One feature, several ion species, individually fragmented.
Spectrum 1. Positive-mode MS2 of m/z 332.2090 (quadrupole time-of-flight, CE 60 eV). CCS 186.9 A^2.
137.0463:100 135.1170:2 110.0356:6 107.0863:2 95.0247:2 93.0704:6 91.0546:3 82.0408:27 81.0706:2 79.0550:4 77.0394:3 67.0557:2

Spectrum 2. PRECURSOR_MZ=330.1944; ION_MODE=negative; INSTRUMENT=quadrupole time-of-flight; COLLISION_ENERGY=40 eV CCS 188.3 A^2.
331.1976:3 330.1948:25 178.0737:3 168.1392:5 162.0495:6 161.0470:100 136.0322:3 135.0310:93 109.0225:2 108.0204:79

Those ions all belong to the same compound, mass 331.2017 from 332.2090 as [M+H]+; 331.2017 from 330.1944 as [M-H]-.
FORMULA	C17H25N5O2
FRAGMENTS	from the [M+H]+ precursor, 137.0463 C5H5N4O+, 93.0704 C7H9+, 79.0550 C6H7+, 77.0394 C6H5+
SMILES	CC(NC(=O)CCCC1CCCCC1)c1nnc2c(=O)[nH]ccn12
NAME	4-cyclohexyl-N-(1-{8-oxo-7H,8H-[1,2,4]triazolo[4,3-a]pyrazin-3-yl}ethyl)butanamide
